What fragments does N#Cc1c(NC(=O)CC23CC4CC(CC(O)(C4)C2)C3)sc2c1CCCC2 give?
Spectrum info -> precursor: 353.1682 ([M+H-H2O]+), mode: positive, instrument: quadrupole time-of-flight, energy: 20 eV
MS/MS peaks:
353.1685:100
133.1017:37
175.1121:16
179.0640:14
297.1062:12
147.1174:7
221.0750:7
336.1422:6
